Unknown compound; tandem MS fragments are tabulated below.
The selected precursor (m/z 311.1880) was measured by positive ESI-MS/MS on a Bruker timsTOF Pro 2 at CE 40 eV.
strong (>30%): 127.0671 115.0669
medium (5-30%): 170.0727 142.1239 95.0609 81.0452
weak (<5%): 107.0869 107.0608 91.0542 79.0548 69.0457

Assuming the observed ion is [M+H]+, M is 311.1880 - 1.0073 = 310.1807 Da.
formula_candidates=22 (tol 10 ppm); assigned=C15H23FN4O2; error=+0.7 ppm; rdbe=6
How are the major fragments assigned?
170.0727 C7H9FN3O+, loss of C8H15NO
127.0671 C6H8FN2+, loss of C9H16N2O2
115.0669 C5H8FN2+, loss of C10H16N2O2
95.0609 C5H7N2+, loss of C10H17FN2O2
81.0452 C4H5N2+, loss of C11H19FN2O2
Structural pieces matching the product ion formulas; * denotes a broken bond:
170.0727 *C(=O)NCc1cnn(CCF)c1
127.0671 *Cc1cnn(CCF)c1
115.0669 *c1cnn(CCF)c1
Answer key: 1-{[1-(2-fluoroethyl)-1H-pyrazol-4-yl]methyl}-3-{2-oxaspiro[3.5]nonan-7-yl}urea (C15H23FN4O2); SMILES C(F)Cn1cc(CNC(=O)NC2CCC3(CC2)COC3)cn1
